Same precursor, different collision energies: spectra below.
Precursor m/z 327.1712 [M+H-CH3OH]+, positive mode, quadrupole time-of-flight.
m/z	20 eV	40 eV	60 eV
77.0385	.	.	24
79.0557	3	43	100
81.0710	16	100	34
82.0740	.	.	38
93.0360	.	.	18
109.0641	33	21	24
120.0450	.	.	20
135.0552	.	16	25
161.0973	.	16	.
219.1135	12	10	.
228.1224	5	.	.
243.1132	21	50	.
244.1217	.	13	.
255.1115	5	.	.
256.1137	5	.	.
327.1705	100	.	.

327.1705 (C19H23N2O3+) is most intense at low collision energy but is overtaken by 79.0557 (C6H7+) at high collision energy.
{"fragments": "244.1217 C14H16N2O2+; 243.1132 C14H15N2O2+; 219.1135 C12H15N2O2+; 161.0973 C11H13O+; 135.0552 C7H7N2O+; 81.0710 C6H9+; 79.0557 C6H7+; 77.0385 C6H5+", "formula": "C20H26N2O4", "smiles": "COC1(c2nc(-c3ccc(OC4CCOCC4)cc3)no2)CCCCC1"}
